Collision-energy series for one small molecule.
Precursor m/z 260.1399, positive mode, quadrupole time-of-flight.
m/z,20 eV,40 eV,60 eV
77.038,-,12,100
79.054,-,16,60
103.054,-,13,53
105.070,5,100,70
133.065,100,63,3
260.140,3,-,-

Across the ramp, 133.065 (C9H9O+) is the base peak at the low end and 77.038 (C6H5+) at the high end.
- Precursor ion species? [M+H]+
- Predicted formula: C14H17N3O2
- Structure, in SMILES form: Cc1cc(C)cc(C(=O)N(C)CCc2ncon2)c1
